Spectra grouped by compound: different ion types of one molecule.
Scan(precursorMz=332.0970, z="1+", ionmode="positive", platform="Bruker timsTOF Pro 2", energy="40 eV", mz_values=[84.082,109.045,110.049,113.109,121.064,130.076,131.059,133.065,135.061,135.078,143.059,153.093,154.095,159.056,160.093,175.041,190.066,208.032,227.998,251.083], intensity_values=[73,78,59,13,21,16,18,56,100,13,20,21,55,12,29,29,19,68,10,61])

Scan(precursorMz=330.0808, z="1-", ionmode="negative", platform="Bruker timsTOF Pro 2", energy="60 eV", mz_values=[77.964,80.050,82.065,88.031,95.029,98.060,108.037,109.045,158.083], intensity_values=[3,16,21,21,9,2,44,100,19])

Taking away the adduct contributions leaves 331.0897 from 332.0970 as [M+H]+, 331.0881 from 330.0808 as [M-H]-.
formula	C14H18FNO5S
fragments	from the [M-H]- precursor, 158.083 C7H12NO3-, 109.045 C7H6F-, 108.037 C7H5F-, 88.031 C7H4-, 82.065 C5H8N-
smiles	COCC1(C(=O)O)CCCN1S(=O)(=O)Cc1cccc(F)c1
name	1-[(3-fluorophenyl)methanesulfonyl]-2-(methoxymethyl)pyrrolidine-2-carboxylic acid
